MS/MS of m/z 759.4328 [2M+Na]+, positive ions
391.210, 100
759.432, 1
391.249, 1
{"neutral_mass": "368.2212", "formula": "C21H28N4O2", "rdbe": "10", "instrument": "Bruker timsTOF Pro 2", "collision_energy": "20/40/60 eV combined", "ccs": "281.6"}
